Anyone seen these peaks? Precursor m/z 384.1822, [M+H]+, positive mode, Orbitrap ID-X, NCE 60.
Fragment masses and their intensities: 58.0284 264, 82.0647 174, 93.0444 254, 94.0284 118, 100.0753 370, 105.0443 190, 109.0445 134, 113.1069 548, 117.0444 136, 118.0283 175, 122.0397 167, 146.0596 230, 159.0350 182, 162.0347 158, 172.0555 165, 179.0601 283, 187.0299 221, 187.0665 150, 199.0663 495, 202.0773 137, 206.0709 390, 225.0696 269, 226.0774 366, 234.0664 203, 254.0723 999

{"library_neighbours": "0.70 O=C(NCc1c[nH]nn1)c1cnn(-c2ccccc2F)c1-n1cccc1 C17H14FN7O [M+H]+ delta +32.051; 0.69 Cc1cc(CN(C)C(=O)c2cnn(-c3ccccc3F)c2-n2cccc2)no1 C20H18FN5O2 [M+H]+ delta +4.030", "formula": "C20H22FN5O2", "fragments": "254.0723 C14H9FN3O+, 226.0774 C13H9FN3+, 206.0709 C13H8N3+, 187.0299 C10H4FN2O+, 113.1069 C6H13N2+, 100.0753 C5H10NO+, 93.0444 C5H5N2+, 58.0284 C2H4NO+", "smiles": "N(C)C(=O)CCCN(C)C(=O)c1cnn(-c2ccccc2F)c1-n1cccc1"}
